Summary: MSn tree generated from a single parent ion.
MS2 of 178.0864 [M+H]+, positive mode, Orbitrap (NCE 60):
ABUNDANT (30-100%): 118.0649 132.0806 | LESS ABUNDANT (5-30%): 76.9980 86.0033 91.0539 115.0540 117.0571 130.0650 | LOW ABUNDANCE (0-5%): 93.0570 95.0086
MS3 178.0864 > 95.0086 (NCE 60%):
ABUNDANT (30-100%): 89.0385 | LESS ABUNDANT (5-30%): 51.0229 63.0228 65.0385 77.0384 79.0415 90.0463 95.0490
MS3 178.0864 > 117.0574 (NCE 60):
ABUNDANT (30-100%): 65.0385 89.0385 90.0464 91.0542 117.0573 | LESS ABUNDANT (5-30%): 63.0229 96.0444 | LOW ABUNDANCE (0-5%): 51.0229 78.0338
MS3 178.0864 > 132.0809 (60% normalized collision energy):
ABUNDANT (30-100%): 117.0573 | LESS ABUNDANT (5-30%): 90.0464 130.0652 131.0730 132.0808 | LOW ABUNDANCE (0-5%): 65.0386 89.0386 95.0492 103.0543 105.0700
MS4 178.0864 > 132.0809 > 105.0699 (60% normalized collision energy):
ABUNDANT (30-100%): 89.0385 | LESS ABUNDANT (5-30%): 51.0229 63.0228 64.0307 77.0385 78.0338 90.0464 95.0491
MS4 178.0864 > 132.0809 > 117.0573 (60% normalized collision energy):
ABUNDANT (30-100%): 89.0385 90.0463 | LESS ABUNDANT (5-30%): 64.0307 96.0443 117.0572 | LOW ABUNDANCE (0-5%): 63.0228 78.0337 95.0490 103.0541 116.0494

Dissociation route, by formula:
C10H12NO2+ -(C2H5O2)-> C8H7N+
C10H12NO2+ -(CH2O2)-> C9H10N+ -(CHN)-> C8H9+
C10H12NO2+ -(CH2O2)-> C9H10N+ -(CH3)-> C8H7N+
FORMULA: C10H11NO2
SMILES: Cc1ccncc1C1CC1C(=O)O
